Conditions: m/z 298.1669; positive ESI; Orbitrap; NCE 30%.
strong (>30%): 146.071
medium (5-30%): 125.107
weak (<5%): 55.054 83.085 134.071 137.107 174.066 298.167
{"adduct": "[M+H]+", "formula": "C16H19N5O", "groups": "pyridine, pyrazole", "smiles": "Cc1cnc2c(cnn2Cc2nc(C3CCCCC3)no2)c1"}
